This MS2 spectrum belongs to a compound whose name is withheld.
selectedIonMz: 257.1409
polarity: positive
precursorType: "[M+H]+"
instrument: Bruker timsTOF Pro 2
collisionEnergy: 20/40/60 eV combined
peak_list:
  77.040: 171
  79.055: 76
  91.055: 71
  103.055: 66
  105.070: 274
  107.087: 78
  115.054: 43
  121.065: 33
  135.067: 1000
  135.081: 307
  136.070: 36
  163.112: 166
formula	C14H16N4O
smiles	c1(C)ccc(OCCCn2cnc(C#N)n2)cc1C
name	1-[3-(3,4-dimethylphenoxy)propyl]-1H-1,2,4-triazole-3-carbonitrile
